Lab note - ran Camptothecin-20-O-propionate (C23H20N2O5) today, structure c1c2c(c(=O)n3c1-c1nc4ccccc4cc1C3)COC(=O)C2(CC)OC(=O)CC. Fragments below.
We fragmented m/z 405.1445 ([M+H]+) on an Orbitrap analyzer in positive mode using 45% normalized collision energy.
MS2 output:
above 30% of base peak: 287.1180 [C19H15N2O+] 303.1130 [C19H15N2O2+] 305.1288 [C19H17N2O2+] 317.0923 [C19H13N2O3+] 331.1080 [C20H15N2O3+]. 5-30%: 247.0864 [C16H11N2O+] 248.0944 [C16H12N2O+] 259.1229 [C18H15N2+] 272.0946 [C18H12N2O+] 273.1019 [C18H13N2O+] 275.1183 [C18H15N2O+] 285.1027 [C19H13N2O+] 320.0799 [C18H12N2O4+] 349.1187 [C20H17N2O4+] 405.1469 [C23H21N2O5+].
